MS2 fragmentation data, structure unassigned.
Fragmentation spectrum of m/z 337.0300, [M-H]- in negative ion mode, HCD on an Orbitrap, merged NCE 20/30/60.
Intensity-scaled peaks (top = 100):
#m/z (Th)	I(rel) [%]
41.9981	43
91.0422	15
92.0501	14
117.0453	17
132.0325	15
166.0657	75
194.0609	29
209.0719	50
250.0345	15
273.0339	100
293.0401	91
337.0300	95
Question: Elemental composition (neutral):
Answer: C14H11FN2O5S
Question: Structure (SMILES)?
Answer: NC(=O)c1ccccc1NS(=O)(=O)c1ccc(C(=O)O)cc1F
